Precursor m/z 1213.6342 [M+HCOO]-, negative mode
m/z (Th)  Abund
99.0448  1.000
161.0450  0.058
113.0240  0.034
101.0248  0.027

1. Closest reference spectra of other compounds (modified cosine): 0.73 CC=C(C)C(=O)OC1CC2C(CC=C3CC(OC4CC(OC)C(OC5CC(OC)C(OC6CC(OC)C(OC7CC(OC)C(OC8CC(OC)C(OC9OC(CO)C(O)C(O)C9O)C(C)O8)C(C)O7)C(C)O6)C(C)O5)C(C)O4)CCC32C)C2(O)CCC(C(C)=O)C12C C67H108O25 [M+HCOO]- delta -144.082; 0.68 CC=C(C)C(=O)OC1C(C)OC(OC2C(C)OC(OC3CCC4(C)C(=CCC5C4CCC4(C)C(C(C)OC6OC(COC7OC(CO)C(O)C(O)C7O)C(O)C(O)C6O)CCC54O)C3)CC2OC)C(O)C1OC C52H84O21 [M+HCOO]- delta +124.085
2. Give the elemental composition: C60H96O22
3. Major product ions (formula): 161.0450 C6H9O5-; 113.0240 C5H5O3-; 99.0448 C5H7O2-
4. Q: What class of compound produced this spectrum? Steroids and steroid derivatives
5. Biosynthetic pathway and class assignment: Terpenoids / Steroids
6. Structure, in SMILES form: CC=C(C)C(=O)OC1CC2C(CC=C3CC(OC4CC(OC)C(OC5CC(OC)C(OC6CC(OC)C(OC7CC(OC)C(OC8OC(CO)C(O)C(O)C8O)C(C)O7)C(C)O6)C(C)O5)C(C)O4)CCC32C)C2(O)CCC(C(C)=O)C12C
7. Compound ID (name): Hoodigoside I
8. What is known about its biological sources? Hoodia gordonii
9. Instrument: Orbitrap ID-X
10. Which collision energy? 20% (normalized)
